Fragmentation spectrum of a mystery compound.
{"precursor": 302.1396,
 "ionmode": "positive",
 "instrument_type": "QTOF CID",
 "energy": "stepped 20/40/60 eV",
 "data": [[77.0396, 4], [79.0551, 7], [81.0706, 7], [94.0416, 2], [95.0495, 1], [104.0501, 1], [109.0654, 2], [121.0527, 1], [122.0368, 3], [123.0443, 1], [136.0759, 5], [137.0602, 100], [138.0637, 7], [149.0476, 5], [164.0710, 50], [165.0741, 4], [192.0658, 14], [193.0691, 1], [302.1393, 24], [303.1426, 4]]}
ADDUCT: [M+H]+
PRECURSOR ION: C17H20NO4+
DIAGNOSTIC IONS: 77.0396 = phenyl
FORMULA: C17H19NO4
RDBE: 9
SMILES: CCc1oc(C(=O)N2CCOc3ccc(OC)cc32)cc1C
NAME: 4-(5-ethyl-4-methylfuran-2-carbonyl)-6-methoxy-3,4-dihydro-2H-1,4-benzoxazine
